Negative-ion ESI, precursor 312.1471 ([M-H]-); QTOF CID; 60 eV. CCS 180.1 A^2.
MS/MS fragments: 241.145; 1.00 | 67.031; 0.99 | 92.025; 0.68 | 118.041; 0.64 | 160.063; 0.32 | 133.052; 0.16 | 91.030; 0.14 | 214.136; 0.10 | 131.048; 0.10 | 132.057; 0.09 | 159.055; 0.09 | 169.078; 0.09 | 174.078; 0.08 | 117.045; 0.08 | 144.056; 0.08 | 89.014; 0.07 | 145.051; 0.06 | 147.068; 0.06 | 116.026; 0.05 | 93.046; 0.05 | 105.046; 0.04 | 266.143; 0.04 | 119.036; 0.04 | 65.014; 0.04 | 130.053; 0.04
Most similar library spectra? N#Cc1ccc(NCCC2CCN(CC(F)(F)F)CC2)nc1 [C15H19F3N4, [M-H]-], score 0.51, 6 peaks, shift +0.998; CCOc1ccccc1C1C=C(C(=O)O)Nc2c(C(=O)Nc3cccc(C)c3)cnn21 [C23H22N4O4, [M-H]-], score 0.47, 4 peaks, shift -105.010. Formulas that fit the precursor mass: C8H21ClFN9O (+0.7 ppm), C16H19N5O2 (+1.6 ppm), C16H27NOS2 (+3.1 ppm); 27 CHNOPSFCl formulas within 10 ppm. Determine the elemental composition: C16H19N5O2. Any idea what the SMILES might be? N1(c2cncc(-n3cccn3)n2)CC2CCC(C1)C(C(=O)O)C2.
